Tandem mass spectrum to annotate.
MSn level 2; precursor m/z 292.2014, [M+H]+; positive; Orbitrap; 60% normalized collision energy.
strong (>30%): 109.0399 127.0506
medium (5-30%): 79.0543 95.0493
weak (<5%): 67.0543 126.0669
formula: C16H25N3O2
smiles: CCC(CC)n1nc(C)cc1C(=O)NC1C=CC(CO)C1
